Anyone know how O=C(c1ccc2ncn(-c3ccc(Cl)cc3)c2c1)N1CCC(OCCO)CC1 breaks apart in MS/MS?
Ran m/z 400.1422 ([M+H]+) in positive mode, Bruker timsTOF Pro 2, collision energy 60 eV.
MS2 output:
**High (over 30%)** 227.0378, 228.0451, 255.0373, 284.0603
**Mid (5 to 30%)** 192.0688, 200.0267, 242.0612, 257.0484, 338.1058, 400.1436
**Low (up to 5%)** 92.0497, 194.0838
Collision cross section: 203.1
